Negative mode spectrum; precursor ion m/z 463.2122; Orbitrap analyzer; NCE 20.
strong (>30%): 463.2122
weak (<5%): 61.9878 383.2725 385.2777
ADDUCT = [M-H]-
CANDIDATE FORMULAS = C18H36ClF3N4O2S (-1.0 ppm), C20H35F2N4O2PS (+1.8 ppm), C29H28N4O2 (-3.8 ppm); 99 CHNOPSFCl formulas within 5 ppm
FORMULA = C29H28N4O2
RDBE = 18
